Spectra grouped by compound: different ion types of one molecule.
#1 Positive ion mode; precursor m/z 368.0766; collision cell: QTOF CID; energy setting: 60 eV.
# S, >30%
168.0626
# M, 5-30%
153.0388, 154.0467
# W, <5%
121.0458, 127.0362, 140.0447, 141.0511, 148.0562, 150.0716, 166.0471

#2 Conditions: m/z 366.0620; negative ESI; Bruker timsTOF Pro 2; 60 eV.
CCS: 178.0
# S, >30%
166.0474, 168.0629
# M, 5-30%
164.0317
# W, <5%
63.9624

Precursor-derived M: 367.0693 from 368.0766 as [M+H]+, 367.0693 from 366.0620 as [M-H]-.
Q: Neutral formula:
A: C17H15F2NO4S
Q: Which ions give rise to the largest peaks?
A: from the [M-H]- precursor, 168.0629 C9H8F2N-; 166.0474 C9H6F2N-
Q: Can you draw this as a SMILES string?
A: Cc1ccc(S(=O)(=O)N2CCCc3c(F)cc(F)cc32)cc1C(=O)O
